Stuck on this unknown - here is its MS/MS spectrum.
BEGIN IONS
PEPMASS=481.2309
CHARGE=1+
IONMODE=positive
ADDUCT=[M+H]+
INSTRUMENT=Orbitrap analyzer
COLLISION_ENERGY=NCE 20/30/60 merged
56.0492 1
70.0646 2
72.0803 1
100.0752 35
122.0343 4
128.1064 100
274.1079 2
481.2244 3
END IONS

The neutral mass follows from [M+H]+ as 481.2309 - 1.0073 = 480.2236 Da.
My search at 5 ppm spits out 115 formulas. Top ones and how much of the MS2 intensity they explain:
C25H31F3N2O4 +0.1 ppm, 100%
C23H28N8O4 +0.6 ppm, 100%
C17H34Cl2N10O2 -1.5 ppm, 100%
C20H29FN8O5 -1.8 ppm, 100%
Rather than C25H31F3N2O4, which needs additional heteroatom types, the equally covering C23H28N8O4 is selected (+0.6 ppm, RDBE 14).
The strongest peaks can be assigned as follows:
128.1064 C7H14NO+, loss of C16H15N7O3
122.0343 C5H4N3O+, loss of C18H25N5O3
100.0752 C5H10NO+, loss of C18H19N7O3; methylene-morpholinium
Class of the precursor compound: Organoheterocyclic compounds > Diazanaphthalenes > Benzodiazines
We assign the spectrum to Copanlisib, formula C23H28N8O4, SMILES COc1c(OCCCN2CCOCC2)ccc2c3n(c(=NC(=O)c4cnc(N)nc4)nc12)CCN3.
